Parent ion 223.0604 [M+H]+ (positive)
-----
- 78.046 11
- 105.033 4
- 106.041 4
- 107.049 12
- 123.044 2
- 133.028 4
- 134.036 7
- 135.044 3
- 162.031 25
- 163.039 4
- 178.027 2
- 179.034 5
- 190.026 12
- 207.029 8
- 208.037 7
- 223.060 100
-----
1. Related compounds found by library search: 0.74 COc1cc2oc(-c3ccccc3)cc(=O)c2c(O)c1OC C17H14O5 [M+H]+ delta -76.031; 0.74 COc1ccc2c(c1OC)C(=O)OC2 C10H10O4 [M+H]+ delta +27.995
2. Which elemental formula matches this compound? C11H10O5
3. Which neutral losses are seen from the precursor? CH3 (a methyl radical) to 208.037
4. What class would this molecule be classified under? Phenylpropanoids and polyketides > Coumarins and derivatives > Hydroxycoumarins
5. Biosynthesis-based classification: Shikimates and Phenylpropanoids > Coumarins > Simple coumarins
6. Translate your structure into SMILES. COc1cc2ccc(=O)oc2c(O)c1OC
7. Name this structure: Fraxidin
8. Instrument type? Orbitrap ID-X
9. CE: merged NCE 20/45/60
